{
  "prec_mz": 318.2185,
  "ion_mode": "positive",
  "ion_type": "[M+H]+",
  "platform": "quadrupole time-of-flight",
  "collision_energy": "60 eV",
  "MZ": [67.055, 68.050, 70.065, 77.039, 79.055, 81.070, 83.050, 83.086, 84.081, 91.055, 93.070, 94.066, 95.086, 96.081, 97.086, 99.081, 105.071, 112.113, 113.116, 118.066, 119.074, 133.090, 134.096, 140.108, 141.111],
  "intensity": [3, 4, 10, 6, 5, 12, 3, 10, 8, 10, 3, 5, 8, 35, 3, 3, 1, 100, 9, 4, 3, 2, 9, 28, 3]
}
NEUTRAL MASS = 317.2103
PRECURSOR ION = C18H28N3O2+
FRAGMENTS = 140.108 C8H14NO+, 134.096 C9H12N+, 112.113 C7H14N+, 96.081 C6H10N+, 91.055 C7H7+, 83.086 C6H11+, 81.070 C6H9+, 70.065 C4H8N+
DIAGNOSTIC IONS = 91.055 = benzyl/tropylium; 77.039 = phenyl
FORMULA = C18H27N3O2
RDBE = 7
GROUPS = amide; lactam; aniline nitrogen; benzene ring
SMILES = C1CCCN(CC(=O)NCc2cccc(N(C)C)c2)C(=O)CC1
NAME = N-{[3-(dimethylamino)phenyl]methyl}-2-(2-oxoazocan-1-yl)acetamide
